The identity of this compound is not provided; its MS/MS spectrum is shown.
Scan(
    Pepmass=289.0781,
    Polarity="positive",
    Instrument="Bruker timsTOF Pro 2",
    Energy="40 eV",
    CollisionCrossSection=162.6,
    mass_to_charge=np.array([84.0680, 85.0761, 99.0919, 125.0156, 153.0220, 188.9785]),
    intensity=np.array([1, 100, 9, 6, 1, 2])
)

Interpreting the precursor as [M+H]+ gives M = 289.0781 - 1.0073, i.e. 288.0708 Da.
Formula: C12H17ClN2O2S, +3.1 ppm, RDBE 5 (one of 52 candidates at 10 ppm).
Key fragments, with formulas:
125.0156 C7H6Cl+, loss of C5H12N2O2S; chlorobenzyl
99.0919 C5H11N2+, loss of C7H7ClO2S
85.0761 C4H9N2+, loss of C8H9ClO2S
Substructures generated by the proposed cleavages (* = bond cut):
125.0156 *c1ccc(C)cc1Cl
99.0919 *N1CCNC(C)C1
85.0761 *C1CN(*)CCN1
The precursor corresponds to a C12H17ClN2O2S species with structure O=S(=O)(c1ccc(C)cc1Cl)N1CCNC(C)C1.
